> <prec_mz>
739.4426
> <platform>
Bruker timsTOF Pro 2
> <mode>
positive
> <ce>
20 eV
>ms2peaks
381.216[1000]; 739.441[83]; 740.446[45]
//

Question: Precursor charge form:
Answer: [2M+Na]+
Question: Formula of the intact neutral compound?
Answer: C21H30N2O3
Question: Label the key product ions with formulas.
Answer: 381.216 C21H30N2NaO3+
